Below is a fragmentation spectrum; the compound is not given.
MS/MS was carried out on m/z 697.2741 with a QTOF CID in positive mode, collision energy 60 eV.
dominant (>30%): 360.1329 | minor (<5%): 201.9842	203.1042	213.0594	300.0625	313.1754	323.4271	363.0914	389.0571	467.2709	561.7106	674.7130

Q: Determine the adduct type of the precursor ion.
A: [2M+Na]+
Q: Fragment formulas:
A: 360.1329 C19H19N3NaO3+
Q: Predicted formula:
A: C19H19N3O3
Q: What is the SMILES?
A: CCOc1ccccc1CNC(=O)c1c(-c2ccccn2)noc1C
